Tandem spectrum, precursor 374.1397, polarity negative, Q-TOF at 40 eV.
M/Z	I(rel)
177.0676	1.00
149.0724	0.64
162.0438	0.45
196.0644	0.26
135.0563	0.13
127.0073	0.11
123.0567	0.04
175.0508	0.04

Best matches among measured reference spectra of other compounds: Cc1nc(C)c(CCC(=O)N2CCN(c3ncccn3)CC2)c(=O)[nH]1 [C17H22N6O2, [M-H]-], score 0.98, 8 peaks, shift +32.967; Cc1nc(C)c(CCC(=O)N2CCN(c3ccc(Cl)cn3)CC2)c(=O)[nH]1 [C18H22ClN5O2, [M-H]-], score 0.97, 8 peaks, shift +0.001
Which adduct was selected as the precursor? [M-H]-
Calculate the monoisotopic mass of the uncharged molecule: 375.1462
Top-ranked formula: C18H22ClN5O2
Annotate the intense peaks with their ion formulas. 196.0644 C9H11ClN3-; 177.0676 C9H9N2O2-; 149.0724 C8H9N2O-; 135.0563 C7H7N2O-; 127.0073 C5H4ClN2-
Proposed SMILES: c1(CCC(=O)N2CCN(c3ncccc3Cl)CC2)c(C)nc(C)[nH]c1=O
